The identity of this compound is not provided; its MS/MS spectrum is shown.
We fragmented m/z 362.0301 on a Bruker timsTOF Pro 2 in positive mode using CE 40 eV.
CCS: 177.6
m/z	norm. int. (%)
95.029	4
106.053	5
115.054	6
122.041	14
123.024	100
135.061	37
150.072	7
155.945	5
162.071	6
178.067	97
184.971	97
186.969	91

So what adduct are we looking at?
[M+H]+
Q: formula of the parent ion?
C16H14BrFN3O+
Major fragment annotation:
184.971 C6H6BrN2+, 178.067 C10H9FNO+, 162.071 C10H9FN+, 150.072 C9H9FN+, 106.053 C6H6N2+
Deduce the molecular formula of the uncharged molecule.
C16H13BrFN3O
Determine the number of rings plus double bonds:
11
Please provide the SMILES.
Fc1ccc(-c2nc(CCNc3cncc(Br)c3)co2)cc1
Name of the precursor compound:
5-bromo-N-{2-[2-(4-fluorophenyl)-1,3-oxazol-4-yl]ethyl}pyridin-3-amine
